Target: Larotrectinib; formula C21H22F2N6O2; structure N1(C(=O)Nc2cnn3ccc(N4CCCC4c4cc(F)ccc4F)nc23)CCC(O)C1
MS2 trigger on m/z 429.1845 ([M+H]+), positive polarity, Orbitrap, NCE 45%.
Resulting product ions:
70.0650   85 [C4H8N+]
71.0490   4 [C4H7O+]
86.0235   9 [C3H4NO2+]
88.0755   100 [C4H10NO+]
114.0548   35 [C5H8NO2+]
127.0353   6 [C7H5F2+]
167.0666   45 [C10H9F2+]
188.0566   27 [C8H6N5O+]
228.0880   16 [C11H10N5O+]
287.1102   6 [C15H13F2N4+]
314.1212   30 [C16H14F2N5+]
342.1160   66 [C17H14F2N5O+]
